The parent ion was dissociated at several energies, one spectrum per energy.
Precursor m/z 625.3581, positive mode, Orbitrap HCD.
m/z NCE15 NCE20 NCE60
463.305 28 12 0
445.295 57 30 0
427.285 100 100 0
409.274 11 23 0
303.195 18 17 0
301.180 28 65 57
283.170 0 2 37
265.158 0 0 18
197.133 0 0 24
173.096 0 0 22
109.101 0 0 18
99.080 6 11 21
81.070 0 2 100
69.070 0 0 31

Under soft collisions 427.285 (C27H39O4+) leads; under hard collisions 81.070 (C6H9+) leads.
ADDUCT: [M+H-H2O]+
FRAGMENTS: 463.305 C27H43O6+, 445.295 C27H41O5+, 427.285 C27H39O4+, 409.274 C27H37O3+, 303.195 C19H27O3+, 301.180 C19H25O3+, 283.170 C19H23O2+, 265.158 C19H21O+
FORMULA: C33H54O12
CLASS: Lipids and lipid-like molecules > Steroids and steroid derivatives > Bile acids, alcohols and derivatives
NP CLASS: Terpenoids / Steroids / Ecdysteroids
SMILES: CC(C)(CCC(O)C(C)(O)C1CCC2(O)C3=CC(=O)C4CC(O)C(O)CC4(C)C3CCC12C)OC1OC(CO)C(O)C(O)C1O
